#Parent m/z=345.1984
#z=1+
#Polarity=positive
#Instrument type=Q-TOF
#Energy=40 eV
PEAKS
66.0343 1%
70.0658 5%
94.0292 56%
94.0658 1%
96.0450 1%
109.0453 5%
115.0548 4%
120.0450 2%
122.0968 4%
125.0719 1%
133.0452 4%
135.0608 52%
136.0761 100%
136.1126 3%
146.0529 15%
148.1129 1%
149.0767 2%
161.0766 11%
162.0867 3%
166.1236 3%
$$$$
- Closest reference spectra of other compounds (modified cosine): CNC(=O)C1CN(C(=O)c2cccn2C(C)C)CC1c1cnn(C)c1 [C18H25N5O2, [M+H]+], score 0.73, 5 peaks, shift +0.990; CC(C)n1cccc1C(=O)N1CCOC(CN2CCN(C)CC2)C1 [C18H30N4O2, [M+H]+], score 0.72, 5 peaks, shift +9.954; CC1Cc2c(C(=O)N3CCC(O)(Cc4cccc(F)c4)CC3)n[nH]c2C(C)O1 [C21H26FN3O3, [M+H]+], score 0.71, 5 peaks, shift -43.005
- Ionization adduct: [M+H]+
- What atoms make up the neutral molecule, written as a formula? C20H25FN2O2
- For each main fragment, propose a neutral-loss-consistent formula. 161.0766 C11H10F+; 146.0529 C10H7F+; 136.0761 C8H10NO+; 135.0608 C9H8F+; 94.0292 C5H4NO+
- Are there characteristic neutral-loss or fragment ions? 109.0453 = fluorobenzyl
- Top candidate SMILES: CC(C)n1cccc1C(=O)N(C)C1CCOC(c2ccc(F)cc2)C1
